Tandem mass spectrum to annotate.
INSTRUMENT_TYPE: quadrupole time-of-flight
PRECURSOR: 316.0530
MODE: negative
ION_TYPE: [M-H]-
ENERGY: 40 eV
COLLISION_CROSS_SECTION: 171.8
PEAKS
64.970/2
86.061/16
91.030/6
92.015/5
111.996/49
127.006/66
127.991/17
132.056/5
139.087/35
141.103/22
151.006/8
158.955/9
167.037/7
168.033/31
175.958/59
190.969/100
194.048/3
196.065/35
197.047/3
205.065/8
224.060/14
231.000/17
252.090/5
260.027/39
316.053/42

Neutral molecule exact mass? 317.0601. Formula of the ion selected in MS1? C12H15ClN3O3S-. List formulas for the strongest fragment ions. 190.969 C5H4ClN2O2S-, 175.958 C5H3ClNO2S-, 111.996 C5H3ClN-. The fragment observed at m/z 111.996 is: C5H3ClN-. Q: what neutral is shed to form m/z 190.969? C7H11NO. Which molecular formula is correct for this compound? C12H16ClN3O3S. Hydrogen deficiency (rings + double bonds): 6. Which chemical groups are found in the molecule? amide, sulfonamide, pyridine, pyrrolidine, aryl chloride. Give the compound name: 5-chloro-N-(1-propanoylpyrrolidin-3-yl)pyridine-3-sulfonamide. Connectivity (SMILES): CCC(=O)N1CCC(NS(=O)(=O)c2cncc(Cl)c2)C1.
